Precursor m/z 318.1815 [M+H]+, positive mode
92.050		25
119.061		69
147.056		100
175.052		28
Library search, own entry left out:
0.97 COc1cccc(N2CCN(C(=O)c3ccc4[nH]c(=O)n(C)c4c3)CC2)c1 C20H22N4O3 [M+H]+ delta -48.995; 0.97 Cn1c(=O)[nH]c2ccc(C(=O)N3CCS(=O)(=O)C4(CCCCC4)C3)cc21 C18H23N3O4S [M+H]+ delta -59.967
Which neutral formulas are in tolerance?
C17H23N3O3 (+0.9 ppm), C10H23N9OS (-1.3 ppm), C15H25F2N3S (+1.6 ppm), C11H24N7O2P (+4.1 ppm); 23 CHNOPSFCl formulas within 10 ppm
Composition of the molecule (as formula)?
C17H23N3O3
What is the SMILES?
CCOCC1CCCN(C(=O)c2ccc3c(c2)[nH]c(=O)n3C)C1
Instrument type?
Bruker timsTOF Pro 2
Energy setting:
60 eV
Collision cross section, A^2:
177.6
